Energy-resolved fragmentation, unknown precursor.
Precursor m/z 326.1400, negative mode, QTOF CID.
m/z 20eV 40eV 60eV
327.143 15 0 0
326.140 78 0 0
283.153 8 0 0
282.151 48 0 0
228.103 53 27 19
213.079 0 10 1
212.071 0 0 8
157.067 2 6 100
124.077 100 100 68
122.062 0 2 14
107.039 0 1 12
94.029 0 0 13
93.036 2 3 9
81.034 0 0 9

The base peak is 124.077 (C7H10NO-) when the collision energy is low and 157.067 (C11H9O-) when it is high.
Question: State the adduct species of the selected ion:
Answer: [M-H]-
Question: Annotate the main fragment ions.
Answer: 282.151 C18H20NO2-, 228.103 C14H14NO2-, 157.067 C11H9O-, 124.077 C7H10NO-, 122.062 C7H8NO-, 107.039 C6H5NO-
Question: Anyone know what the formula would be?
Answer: C19H21NO4
Question: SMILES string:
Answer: Cc1oc(CN(C)C(=O)Cc2ccc3c(c2)CCC3)cc1C(=O)O
